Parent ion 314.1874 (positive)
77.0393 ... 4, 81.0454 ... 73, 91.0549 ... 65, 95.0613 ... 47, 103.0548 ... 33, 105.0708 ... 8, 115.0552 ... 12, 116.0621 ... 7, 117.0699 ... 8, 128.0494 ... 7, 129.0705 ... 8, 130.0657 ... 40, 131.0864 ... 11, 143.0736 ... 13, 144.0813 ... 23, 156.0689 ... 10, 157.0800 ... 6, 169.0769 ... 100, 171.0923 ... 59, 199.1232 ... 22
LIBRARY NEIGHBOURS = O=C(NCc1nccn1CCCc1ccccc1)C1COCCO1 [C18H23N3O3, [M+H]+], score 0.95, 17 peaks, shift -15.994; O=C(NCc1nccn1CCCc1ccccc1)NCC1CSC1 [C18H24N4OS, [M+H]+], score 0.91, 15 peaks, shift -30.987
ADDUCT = [M+H]+
FORMULA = C18H23N3O2
RDBE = 9
SMILES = O=C(NCc1nccn1CCCc1ccccc1)C1CCCO1
NAME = N-{[1-(3-phenylpropyl)-1H-imidazol-2-yl]methyl}oxolane-2-carboxamide
INSTRUMENT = Bruker timsTOF Pro 2
COLLISION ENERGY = 60 eV
CCS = 173.0
